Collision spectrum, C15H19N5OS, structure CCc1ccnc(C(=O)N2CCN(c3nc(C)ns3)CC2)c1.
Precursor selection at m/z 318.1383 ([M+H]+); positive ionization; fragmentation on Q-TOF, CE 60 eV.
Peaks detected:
77.0397	41	C6H5+
79.0551	37
106.0657	100	C7H8N+
118.0537	2	C7H6N2+
124.0765	4
133.0766	6	C8H9N2+
CCS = 169.8
